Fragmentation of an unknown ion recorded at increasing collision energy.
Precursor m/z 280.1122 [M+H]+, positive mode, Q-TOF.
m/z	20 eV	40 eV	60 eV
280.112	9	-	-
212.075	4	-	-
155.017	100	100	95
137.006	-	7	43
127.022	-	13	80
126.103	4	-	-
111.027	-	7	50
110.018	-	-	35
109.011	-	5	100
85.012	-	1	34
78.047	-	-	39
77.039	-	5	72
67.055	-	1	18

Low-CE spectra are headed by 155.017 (C7H7O2S+); high-CE spectra are headed by 109.011 (C6H5S+).
FORMULA	C13H17N3O2S
SMILES	Cc1sc(C(=O)O)cc1CN(C)CCn1cccn1
